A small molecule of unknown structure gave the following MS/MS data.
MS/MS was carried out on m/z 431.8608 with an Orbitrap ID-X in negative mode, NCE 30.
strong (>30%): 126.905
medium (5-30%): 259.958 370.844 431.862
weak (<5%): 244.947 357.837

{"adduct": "[M-H]-", "precursor_ion": "C9H8I2NO3-", "fragments": "370.844 C8H5I2O-, 259.958 C8H7INO-, 126.905 I-", "diagnostic_ions": "126.905 = iodide", "formula": "C9H9I2NO3", "rdbe": "5", "groups": "carboxylic acid; phenol; primary amine; benzene ring", "name": "3,5-Diiodo-L-tyrosine", "smiles": "NC(Cc1cc(I)c(O)c(I)c1)C(=O)O", "main_family": "Hominidae"}
